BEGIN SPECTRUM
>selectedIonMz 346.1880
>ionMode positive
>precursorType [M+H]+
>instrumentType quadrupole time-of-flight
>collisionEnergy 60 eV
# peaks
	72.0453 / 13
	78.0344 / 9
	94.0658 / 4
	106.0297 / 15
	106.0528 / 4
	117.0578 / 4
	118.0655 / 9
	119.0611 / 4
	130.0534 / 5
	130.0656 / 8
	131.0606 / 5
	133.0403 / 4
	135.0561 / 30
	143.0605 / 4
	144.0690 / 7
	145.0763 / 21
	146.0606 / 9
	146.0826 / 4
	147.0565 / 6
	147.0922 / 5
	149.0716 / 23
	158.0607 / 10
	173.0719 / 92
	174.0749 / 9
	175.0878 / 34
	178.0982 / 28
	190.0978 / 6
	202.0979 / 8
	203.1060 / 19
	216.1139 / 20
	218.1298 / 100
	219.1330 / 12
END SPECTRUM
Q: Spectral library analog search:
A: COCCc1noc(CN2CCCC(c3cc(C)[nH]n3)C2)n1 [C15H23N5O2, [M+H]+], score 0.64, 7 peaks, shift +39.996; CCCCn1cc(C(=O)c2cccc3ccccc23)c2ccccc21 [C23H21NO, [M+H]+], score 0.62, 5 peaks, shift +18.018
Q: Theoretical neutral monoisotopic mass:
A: 345.1801
Q: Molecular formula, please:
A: C17H23N5O3
Q: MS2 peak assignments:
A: 218.1298 C12H16N3O+, 216.1139 C12H14N3O+, 178.0982 C9H12N3O+, 175.0878 C10H11N2O+, 173.0719 C10H9N2O+, 149.0716 C8H9N2O+, 145.0763 C9H9N2+, 135.0561 C7H7N2O+
Q: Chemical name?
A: 6-[(3R,4R)-3-[(1-ethyl-1H-pyrazol-4-yl)oxy]-4-hydroxypyrrolidin-1-yl]-N,N-dimethylpyridine-3-carboxamide
Q: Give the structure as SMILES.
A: C(C)n1cc(OC2CN(c3ccc(C(=O)N(C)C)cn3)CC2O)cn1
